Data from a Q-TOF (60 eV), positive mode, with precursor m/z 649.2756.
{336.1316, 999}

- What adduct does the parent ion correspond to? [2M+Na]+
- Identify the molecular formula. C17H19N3O3
- Top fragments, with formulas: 336.1316 C17H19N3NaO3+
